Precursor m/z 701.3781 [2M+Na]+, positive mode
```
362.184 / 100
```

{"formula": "C20H25N3O2", "fragments": "362.184 C20H25N3NaO2+", "instrument": "Bruker timsTOF Pro 2", "collision_energy": "40 eV", "ccs": "265.3"}
